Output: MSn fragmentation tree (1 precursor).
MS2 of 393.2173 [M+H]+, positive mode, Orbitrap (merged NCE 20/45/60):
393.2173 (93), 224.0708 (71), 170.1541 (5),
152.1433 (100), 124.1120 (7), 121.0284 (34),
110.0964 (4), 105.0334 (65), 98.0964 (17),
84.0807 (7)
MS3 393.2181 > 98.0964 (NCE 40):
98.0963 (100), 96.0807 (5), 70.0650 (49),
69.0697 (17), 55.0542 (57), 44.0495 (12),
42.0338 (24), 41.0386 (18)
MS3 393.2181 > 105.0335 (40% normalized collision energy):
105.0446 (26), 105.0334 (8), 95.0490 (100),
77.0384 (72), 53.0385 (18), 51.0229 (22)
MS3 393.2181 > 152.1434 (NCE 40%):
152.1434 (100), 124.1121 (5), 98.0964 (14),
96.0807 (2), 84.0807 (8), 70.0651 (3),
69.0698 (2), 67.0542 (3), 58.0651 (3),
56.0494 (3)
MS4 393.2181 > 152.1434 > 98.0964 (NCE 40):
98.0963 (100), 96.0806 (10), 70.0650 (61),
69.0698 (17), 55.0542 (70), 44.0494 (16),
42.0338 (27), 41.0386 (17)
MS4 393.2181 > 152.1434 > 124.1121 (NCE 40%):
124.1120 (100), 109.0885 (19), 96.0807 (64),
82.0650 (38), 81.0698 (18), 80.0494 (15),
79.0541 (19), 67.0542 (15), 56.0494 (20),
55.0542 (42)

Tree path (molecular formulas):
C24H29N2O3+ -(C18H17NO3)-> C6H12N+
C24H29N2O3+ -(C17H24N2O2)-> C7H5O+
C24H29N2O3+ -(C14H11NO3)-> C10H18N+ -(C4H6)-> C6H12N+
C24H29N2O3+ -(C14H11NO3)-> C10H18N+ -(C2H4)-> C8H14N+
- Anyone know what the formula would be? C24H28N2O3
- Best-matching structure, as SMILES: C1CCC(COC(=O)c2ccc(NC(=O)c3ccccc3)cc2)C2CCCCN12
